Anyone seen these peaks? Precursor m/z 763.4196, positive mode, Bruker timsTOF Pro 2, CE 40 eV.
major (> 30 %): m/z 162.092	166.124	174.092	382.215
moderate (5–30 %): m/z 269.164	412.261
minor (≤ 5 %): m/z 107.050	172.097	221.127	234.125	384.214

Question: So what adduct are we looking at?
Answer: [2M+H]+
Question: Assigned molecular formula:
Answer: C22H27N3O3
Question: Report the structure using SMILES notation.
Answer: CC(CCc1ccc(O)cc1)NC(=O)NCc1ccc(N2CCCC2=O)cc1
